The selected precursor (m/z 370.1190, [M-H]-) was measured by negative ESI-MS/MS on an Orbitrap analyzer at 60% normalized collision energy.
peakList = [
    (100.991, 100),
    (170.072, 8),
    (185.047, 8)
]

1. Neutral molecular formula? C17H18ClN7O
2. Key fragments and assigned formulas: 185.047 C9H5N4O-, 100.991 C3H2ClN2-
3. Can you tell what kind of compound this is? Organic acids and derivatives > Carboxylic acids and derivatives > Carboxylic acid derivatives
4. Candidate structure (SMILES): O=C(Nc1cn[nH]c1-c1ccccn1)c1nn(C2CCNCC2)cc1Cl
